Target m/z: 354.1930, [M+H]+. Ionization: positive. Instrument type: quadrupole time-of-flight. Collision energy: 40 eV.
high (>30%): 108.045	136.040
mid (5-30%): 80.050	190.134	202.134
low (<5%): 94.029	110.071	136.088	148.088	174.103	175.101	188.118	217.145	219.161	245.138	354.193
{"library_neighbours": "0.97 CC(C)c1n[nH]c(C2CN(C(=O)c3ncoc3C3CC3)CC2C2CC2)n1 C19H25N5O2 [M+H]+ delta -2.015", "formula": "C19H23N5O2", "precursor_ion": "C19H24N5O2+", "fragments": "217.145 C12H17N4+; 202.134 C12H16N3+; 190.134 C11H16N3+; 188.118 C11H14N3+; 136.040 C7H6NO2+; 110.071 C5H8N3+; 108.045 C6H6NO+; 80.050 C5H6N+", "groups": "amide; pyrrolidine", "smiles": "O=C(c1ncoc1C1CC1)N1CC(c2nc(C3CC3)n[nH]2)C(C2CC2)C1"}
